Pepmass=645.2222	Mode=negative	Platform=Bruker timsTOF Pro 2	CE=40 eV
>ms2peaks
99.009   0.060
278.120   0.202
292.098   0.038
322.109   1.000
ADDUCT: [2M-H]-
FORMULA: C19H17NO4
FRAGMENTS: 322.109 C19H16NO4-, 292.098 C18H14NO3-, 278.120 C18H16NO2-, 99.009 C4H3O3-
SMILES: O=C(O)C1CC(=O)N(c2cccc(-c3ccc4c(c3)CCO4)c2)C1
NAME: 1-[3-(2,3-dihydro-1-benzofuran-5-yl)phenyl]-5-oxopyrrolidine-3-carboxylic acid
